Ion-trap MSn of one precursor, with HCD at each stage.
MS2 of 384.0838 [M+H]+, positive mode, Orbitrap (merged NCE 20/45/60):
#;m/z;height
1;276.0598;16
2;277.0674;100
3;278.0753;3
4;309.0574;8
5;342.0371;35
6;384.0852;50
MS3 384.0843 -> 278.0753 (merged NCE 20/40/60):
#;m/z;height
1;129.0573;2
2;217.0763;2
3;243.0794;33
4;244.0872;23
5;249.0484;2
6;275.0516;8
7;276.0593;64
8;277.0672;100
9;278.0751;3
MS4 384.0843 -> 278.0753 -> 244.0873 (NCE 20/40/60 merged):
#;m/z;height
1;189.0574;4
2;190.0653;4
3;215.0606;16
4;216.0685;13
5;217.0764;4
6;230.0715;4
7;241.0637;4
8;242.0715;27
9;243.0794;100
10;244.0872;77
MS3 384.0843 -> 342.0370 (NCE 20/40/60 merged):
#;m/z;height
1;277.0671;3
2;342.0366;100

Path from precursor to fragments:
C19H18N3O2S2+ -(C3H6O2S)-> C16H12N3S+ -(H2S)-> C16H10N3+
C19H18N3O2S2+ -(C3H6)-> C16H12N3O2S2+
FORMULA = C19H17N3O2S2
SMILES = CC(C)S(=O)(=O)c1ccc2nccc(Nc3ccc4scnc4c3)c2c1
